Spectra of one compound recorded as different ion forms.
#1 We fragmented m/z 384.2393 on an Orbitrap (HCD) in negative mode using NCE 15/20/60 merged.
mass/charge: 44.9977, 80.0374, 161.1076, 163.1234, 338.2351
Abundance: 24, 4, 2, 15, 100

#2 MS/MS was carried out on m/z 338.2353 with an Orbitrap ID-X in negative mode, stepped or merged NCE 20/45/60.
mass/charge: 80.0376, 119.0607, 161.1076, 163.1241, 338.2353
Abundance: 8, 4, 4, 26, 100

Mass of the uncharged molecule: 339.2411 from 384.2393 as [M+HCOO]-; 339.2426 from 338.2353 as [M-H]-.
Which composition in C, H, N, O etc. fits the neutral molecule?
C20H29N5
Which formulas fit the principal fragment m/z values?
from the [M+HCOO]- precursor, 338.2351 C20H28N5-, 163.1234 C10H15N2-, 80.0374 C4H4N2-
Output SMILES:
c1cc(CNC(c2ncc[nH]2)C2CCCCC2)cc(N2CCCC2)n1
